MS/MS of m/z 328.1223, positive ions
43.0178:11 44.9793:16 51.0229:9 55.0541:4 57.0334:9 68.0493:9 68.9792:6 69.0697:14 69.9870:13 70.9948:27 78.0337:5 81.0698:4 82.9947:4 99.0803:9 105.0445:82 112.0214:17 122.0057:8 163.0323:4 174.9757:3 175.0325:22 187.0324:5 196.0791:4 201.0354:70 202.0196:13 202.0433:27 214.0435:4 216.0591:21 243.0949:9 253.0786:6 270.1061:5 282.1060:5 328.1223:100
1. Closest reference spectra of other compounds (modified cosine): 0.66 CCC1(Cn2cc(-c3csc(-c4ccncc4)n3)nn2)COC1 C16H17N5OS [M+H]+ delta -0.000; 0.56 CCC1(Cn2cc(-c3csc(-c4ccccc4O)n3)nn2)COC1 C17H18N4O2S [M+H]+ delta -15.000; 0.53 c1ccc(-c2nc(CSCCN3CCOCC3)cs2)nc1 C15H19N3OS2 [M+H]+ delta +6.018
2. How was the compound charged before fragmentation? [M+H]+
3. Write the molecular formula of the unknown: C16H17N5OS
4. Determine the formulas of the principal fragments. 202.0433 C10H8N3S+, 201.0354 C10H7N3S+, 105.0445 C6H5N2+
5. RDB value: 11
6. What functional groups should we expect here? pyridine, thiazole
7. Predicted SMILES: CCC1(Cn2cc(-c3csc(-c4ccccn4)n3)nn2)COC1
8. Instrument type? Orbitrap ID-X, MSn scans merged into one pseudo-MS2
9. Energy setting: NCE 20/30/40/60 merged
